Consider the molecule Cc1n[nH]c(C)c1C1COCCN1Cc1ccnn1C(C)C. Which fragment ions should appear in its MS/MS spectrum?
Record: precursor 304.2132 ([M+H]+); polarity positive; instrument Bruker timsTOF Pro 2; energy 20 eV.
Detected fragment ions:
{304.214 [999] / 262.167 [185] / 208.145 [197] / 201.114 [49] / 194.129 [107] / 182.128 [44] / 181.122 [85] / 166.098 [44] / 123.092 [465] / 109.077 [164] / 81.045 [45]}
CCS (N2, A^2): 170.3
